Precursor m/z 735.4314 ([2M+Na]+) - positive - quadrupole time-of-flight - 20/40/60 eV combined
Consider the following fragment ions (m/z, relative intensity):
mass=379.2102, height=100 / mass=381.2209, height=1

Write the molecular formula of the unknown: C20H28N4O2
